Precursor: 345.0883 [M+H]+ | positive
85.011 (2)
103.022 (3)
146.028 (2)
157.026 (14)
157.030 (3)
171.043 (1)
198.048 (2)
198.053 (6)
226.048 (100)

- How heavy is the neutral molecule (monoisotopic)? 344.0806
- Which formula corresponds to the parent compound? C15H15F3N2O2S
- Inferred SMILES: Cn1c(C(=O)NC2CCS(=O)C2)cc2cc(C(F)(F)F)ccc21
- Instrument: Bruker timsTOF Pro 2
- Energy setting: 40 eV
- Collision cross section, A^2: 179.8
